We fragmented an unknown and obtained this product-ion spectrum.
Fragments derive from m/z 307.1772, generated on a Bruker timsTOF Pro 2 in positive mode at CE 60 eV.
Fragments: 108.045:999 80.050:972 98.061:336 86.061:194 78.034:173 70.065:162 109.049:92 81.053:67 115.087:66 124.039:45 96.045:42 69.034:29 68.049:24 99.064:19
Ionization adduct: [M+H]+. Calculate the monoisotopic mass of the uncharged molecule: 306.1692. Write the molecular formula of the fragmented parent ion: C15H23N4O3+. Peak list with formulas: 124.039 C6H6NO2+, 115.087 C5H11N2O+, 108.045 C6H6NO+, 98.061 C5H8NO+, 86.061 C4H8NO+, 80.050 C5H6N+, 78.034 C5H4N+, 70.065 C4H8N+. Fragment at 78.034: C5H4N+. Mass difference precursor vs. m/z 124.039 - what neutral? C9H17N3O. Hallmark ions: 70.065 = pyrrolinium (proline/pyrrolidine immonium). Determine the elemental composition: C15H22N4O3. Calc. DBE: 7. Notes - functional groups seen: amide, urea, pyridine, pyrrolidine. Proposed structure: CC(C)Oc1ncccc1CNC(=O)N1CCC(C(N)=O)C1.
